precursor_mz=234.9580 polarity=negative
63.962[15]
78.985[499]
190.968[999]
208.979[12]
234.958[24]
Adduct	[M-H]-
Candidate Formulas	C5H7Cl2FO5 (-0.8 ppm), C8HF4O2P (+1.0 ppm), C6H5ClN2O4S (-2.5 ppm), C8H6Cl2O4 (+4.1 ppm); 11 CHNOPSFCl formulas within 5 ppm
Formula	C6H5ClN2O4S
Fragments	190.968 C5H4ClN2O2S-, 78.985 CH3O2S-
Neutral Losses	CO2 (carbon dioxide) to 190.968
Smiles	CS(=O)(=O)c1ncc(Cl)c(C(=O)O)n1
Instrument	Orbitrap ID-X
Collision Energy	NCE 20%
